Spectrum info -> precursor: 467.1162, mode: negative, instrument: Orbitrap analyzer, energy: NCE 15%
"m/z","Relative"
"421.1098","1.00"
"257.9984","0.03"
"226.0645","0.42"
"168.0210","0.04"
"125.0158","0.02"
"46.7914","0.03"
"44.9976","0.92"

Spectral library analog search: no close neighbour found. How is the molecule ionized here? [M+HCOO]-. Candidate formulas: C19H23ClN4O3S (+0.1 ppm), C13H26F3N4O2PS2 (-1.6 ppm), C13H24F2N2O9S (+2.2 ppm), C17H28ClN2O4PS (-3.8 ppm), C15H29F2O5PS2 (+4.2 ppm); 121 CHNOPSFCl formulas within 5 ppm. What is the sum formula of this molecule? C19H23ClN4O3S. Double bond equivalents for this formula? 10. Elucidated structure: O=C(Cc1ccccc1Cl)NCCS(=O)(=O)N1CCN(c2ccccn2)CC1.
